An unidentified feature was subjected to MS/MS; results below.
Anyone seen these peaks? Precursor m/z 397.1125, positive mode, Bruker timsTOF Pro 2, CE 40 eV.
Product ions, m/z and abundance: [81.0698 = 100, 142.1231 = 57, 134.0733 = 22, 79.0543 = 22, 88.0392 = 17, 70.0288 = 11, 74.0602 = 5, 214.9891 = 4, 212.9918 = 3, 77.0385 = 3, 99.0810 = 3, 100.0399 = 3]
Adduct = [M+H]+
Neutral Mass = 396.1049
Precursor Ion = C18H26BrN2O3+
Fragments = 212.9918 C9H10BrO+, 142.1231 C8H16NO+, 134.0733 C9H10O+, 88.0392 C3H6NO2+, 81.0698 C6H9+, 79.0543 C6H7+, 74.0602 C3H8NO+, 70.0288 C3H4NO+
Diagnostic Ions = 77.0385 = phenyl
Formula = C18H25BrN2O3
Rdbe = 7
Groups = methoxy, urea, benzene ring, aryl bromide
Smiles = COCC(NC(=O)N1CCOCC2(CCC2)C1)c1cccc(Br)c1
